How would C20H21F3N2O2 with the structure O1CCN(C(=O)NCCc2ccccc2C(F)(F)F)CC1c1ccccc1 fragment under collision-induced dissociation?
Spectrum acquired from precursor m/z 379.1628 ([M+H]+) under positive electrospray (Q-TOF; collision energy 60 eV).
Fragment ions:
dominant (above 30% of base peak) | 77.039; 91.055; 103.054; 105.070; 117.058; 118.065; 119.073; 120.081; 128.062; 129.070; 130.065; 131.073; 133.045
intermediate (5-30%) | 117.070; 127.054; 144.082; 146.097; 153.052; 164.107
Ion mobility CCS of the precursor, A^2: 183.6
